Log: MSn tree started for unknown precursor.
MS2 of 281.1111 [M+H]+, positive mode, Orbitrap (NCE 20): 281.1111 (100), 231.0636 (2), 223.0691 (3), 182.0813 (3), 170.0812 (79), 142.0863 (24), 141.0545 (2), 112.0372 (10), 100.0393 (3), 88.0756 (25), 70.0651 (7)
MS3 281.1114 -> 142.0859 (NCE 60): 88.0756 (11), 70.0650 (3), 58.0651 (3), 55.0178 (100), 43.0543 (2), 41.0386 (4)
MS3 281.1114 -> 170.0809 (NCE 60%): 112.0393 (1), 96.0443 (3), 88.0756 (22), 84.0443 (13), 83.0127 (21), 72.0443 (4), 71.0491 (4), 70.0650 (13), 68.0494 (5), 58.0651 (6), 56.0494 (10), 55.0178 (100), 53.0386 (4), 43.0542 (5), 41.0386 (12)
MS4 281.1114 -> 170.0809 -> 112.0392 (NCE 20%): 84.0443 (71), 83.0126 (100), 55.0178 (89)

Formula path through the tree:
C11H16F3N2O3+ -(C4H4F3NO)-> C7H12NO2+
C11H16F3N2O3+ -(C3H4F3N)-> C8H12NO3+ -(C3H6O)-> C5H6NO2+
formula: C11H15F3N2O3
smiles: O=C1CC(C(=O)N2CC(CO)C2)CN1CC(F)(F)F
